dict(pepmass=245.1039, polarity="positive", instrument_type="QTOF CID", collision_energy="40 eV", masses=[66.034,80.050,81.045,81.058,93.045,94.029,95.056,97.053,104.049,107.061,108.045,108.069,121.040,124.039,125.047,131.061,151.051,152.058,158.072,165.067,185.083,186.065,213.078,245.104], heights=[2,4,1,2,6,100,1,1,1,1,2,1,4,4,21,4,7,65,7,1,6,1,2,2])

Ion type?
[M+H]+
Neutral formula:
C12H12N4O2
Which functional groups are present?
ester; methoxy; aniline nitrogen; pyridine; pyrimidine
Write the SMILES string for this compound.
c1ncncc1CNc1cncc(C(=O)OC)c1
Annotated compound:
methyl 5-{[(pyrimidin-5-yl)methyl]amino}pyridine-3-carboxylate
